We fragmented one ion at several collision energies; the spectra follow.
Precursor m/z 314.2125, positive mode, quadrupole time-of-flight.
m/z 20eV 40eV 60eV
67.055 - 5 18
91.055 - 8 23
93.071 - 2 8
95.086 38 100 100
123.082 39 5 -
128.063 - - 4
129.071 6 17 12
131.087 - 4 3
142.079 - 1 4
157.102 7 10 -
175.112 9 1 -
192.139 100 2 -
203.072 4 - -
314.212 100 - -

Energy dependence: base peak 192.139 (C12H18NO+) at low CE -> 95.086 (C7H11+) at high CE.
ADDUCT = [M+H]+
FORMULA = C20H27NO2
SMILES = C1CC2CC1CC2C(=O)NCC1(c2ccccc2)CCOCC1
